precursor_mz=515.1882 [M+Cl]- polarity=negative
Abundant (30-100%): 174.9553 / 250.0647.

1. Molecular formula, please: C26H32N4O3S
2. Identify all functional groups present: amide; sulfonamide; benzene ring; piperidine; pyrazole
3. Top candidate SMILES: Cc1cc(C)c(NC(=O)C2CCN(S(=O)(=O)c3c(C)nn(-c4ccccc4)c3C)CC2)c(C)c1
4. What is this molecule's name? 1-[(3,5-DIMETHYL-1-PHENYL-1H-PYRAZOL-4-YL)SULFONYL]-N-(2,4,6-TRIMETHYLPHENYL)PIPERIDINE-4-CARBOXAMIDE
5. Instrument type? Orbitrap ID-X
6. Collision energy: NCE 60%
